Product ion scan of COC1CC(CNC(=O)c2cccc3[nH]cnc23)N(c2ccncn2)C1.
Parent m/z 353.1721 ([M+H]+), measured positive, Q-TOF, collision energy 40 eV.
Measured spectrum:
intense [> 30 %]: [145.0405 [C8H5N2O+] / 192.1139 [C10H14N3O+]]
moderate [5–30 %]: [117.0453 [C7H5N2+] / 120.0565 [C6H6N3+] / 152.0824 [C7H10N3O+] / 160.0878 [C9H10N3+] / 209.1402 [C10H17N4O+]]
faint [≤ 5 %]: [82.0651 [C5H8N+] / 353.1723 [C18H21N6O2+]]
